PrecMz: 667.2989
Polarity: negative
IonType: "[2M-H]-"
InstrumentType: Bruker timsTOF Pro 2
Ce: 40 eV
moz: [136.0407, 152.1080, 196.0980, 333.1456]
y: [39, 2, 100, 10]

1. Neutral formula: C17H22N2O5
2. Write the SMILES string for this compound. CC1CCCN(C(=O)CCOc2ccc(C(N)=O)cc2)C1C(=O)O
